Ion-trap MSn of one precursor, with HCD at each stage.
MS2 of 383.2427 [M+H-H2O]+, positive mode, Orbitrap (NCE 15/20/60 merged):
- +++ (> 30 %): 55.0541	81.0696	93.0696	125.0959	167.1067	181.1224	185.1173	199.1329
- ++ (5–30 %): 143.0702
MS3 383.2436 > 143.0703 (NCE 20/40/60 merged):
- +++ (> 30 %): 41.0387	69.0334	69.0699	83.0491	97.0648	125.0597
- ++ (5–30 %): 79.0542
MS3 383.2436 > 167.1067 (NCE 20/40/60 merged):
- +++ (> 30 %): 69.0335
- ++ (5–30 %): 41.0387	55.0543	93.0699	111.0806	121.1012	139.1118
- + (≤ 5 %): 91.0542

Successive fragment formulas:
C21H35O6+ -(C14H24O3)-> C7H11O3+
C21H35O6+ -(C11H20O4)-> C10H15O2+
Candidate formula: C21H36O7. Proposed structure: CCC(O)CC1CCC(C(C)C(=O)OC(C)CC2CCC(C(C)C(=O)O)O2)O1. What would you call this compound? Bonactin.
